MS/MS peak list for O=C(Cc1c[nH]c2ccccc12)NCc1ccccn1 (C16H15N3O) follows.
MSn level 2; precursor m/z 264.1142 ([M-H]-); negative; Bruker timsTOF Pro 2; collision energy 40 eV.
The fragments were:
minor: 117.0455 [C7H5N2-] 157.0535 [C10H7NO-] | intermediate: 78.0360 [C5H4N-] 105.0462 [C6H5N2-] 107.0617 [C6H7N2-] 264.1143 [C16H14N3O-] | dominant: 116.0501 [C8H6N-] 128.0498 [C9H6N-] 130.0661 [C9H8N-]
Ion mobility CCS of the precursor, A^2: 160.8
